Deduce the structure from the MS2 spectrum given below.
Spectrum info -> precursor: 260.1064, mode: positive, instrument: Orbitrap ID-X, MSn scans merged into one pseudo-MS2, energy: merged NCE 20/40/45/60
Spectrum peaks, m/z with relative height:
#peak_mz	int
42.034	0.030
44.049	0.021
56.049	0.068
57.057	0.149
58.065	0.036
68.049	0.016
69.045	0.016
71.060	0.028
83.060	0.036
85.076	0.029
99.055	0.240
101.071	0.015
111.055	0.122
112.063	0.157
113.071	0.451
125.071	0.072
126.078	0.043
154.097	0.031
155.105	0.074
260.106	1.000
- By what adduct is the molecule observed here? [M+H]+
- Molecular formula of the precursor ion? C10H18N3O3S+
- Major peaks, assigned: 155.105 C7H13N3O+; 125.071 C6H9N2O+; 113.071 C5H9N2O+; 112.063 C5H8N2O+; 111.055 C5H7N2O+; 99.055 C4H7N2O+; 57.057 C3H7N+; 56.049 C3H6N+
- Formula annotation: C10H17N3O3S
- Total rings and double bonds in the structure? 4
- Functional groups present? sulfonamide, urea, piperazine
- Structure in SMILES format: CN1CC2CN(S(=O)(=O)C3CC3)CCN2C1=O
